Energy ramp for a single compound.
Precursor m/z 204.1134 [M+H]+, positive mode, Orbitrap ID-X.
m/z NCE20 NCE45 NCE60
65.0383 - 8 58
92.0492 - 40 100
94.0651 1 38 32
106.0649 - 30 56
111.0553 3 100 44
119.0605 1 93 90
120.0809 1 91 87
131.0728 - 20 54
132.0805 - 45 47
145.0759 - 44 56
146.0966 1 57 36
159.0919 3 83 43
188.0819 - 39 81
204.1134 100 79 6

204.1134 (C11H14N3O+) rules the low-energy spectrum, and 92.0492 (C6H6N+) rules the high-energy one.
fragments: 188.0819 C10H10N3O+, 159.0919 C10H11N2+, 146.0966 C10H12N+, 145.0759 C9H9N2+, 132.0805 C9H10N+, 131.0728 C9H9N+, 119.0605 C7H7N2+, 111.0553 C5H7N2O+
formula: C11H13N3O
smiles: CC1CC(=O)NN=C1c1ccc(N)cc1
